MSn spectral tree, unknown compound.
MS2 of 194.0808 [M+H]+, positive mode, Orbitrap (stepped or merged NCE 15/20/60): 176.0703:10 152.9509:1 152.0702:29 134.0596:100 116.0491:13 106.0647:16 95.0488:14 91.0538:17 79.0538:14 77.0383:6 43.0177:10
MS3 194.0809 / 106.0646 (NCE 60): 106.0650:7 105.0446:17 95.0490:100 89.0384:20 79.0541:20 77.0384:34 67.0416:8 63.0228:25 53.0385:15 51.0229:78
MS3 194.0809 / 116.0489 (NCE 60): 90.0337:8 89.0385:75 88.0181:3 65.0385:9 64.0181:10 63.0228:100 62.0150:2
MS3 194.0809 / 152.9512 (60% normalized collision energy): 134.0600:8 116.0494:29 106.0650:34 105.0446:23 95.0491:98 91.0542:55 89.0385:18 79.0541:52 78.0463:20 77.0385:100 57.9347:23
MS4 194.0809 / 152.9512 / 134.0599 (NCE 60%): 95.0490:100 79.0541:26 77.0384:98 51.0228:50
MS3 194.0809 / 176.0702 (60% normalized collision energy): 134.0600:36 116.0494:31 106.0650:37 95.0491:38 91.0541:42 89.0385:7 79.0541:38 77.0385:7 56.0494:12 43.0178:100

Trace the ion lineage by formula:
C10H12NO3+, minus C3H4O3 gives C7H8N+
C10H12NO3+, minus C2H6O3 gives C8H6N+
C10H12NO3+, minus H2O gives C10H10NO2+
Predicted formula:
C10H11NO3
Please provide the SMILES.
CN(C(C)=O)c1ccccc1C(=O)O
